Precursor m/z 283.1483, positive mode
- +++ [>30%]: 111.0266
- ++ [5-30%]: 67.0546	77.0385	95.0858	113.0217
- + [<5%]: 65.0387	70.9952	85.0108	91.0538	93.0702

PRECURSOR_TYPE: [M+H]+
Elemental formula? C14H22N2O2S
Exercise: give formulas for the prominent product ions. 111.0266 C6H7S+, 95.0858 C7H11+, 93.0702 C7H9+, 91.0538 C7H7+, 77.0385 C6H5+, 67.0546 C5H7+, 65.0387 C5H5+
Translate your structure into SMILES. c1(C)ccsc1CNC(=O)NC1CCCCC1CO
Which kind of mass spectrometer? Bruker timsTOF Pro 2
Energy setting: 60 eV
Collision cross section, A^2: 164.7
